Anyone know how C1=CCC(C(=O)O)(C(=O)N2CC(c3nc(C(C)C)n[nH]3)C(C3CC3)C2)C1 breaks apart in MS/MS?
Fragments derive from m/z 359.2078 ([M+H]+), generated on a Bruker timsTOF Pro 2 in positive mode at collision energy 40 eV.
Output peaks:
297.2076 29 C18H25N4+
221.1763 100 C12H21N4+
204.1497 18 C12H18N3+
192.1498 98 C11H18N3+
190.1340 19 C11H16N3+
178.1340 9 C10H16N3+
176.1188 9 C10H14N3+
150.1031 12 C8H12N3+
138.1030 14 C7H12N3+
112.0874 23 C5H10N3+
110.0969 12 C7H12N+
67.0550 10 C5H7+
